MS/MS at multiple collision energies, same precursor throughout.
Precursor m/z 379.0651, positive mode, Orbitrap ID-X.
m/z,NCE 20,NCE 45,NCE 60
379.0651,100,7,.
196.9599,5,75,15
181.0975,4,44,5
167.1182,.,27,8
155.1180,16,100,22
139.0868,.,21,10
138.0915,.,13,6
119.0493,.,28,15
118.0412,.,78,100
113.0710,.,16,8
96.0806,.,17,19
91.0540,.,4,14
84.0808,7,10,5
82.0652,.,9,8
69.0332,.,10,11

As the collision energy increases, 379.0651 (C17H20BrN2O3+) gives way to 118.0412 (C8H6O+) as the dominant ion.
How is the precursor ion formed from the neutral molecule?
[M+H]+
What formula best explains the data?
C17H19BrN2O3
Proposed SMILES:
O=C1CC2(CCN(C(=O)C3COc4ccc(Br)cc43)CC2)CN1
